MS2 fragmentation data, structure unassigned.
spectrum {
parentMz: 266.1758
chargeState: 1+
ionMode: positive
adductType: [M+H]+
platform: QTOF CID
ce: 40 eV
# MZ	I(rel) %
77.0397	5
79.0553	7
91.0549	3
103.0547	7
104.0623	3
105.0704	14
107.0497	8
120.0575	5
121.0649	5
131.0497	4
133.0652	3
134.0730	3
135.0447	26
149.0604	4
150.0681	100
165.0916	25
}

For [M+H]+ the neutral molecule weighs 266.1758 - 1.0073 = 265.1685.
Considering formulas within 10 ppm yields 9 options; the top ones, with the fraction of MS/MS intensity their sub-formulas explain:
C15H23NO3 +2.8 ppm, 93%
C9H24N5O2P +6.6 ppm, 14%
C8H20FN7O2 +8.6 ppm, 69%
In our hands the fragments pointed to C15H23NO3: +2.8 ppm, RDBE 5.
Which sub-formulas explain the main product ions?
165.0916 C10H13O2+, loss of C5H11NO
150.0681 C9H10O2+, loss of C6H14NO
135.0447 C8H7O2+, loss of C7H17NO
107.0497 C7H7O+, loss of C8H17NO2
105.0704 C8H9+, loss of C7H15NO3
103.0547 C8H7+, loss of C7H17NO3
79.0553 C6H7+, loss of C9H17NO3
Confirmed: COc1cccc(C(C)NCC2(CO)CC2)c1OC (C15H23NO3).
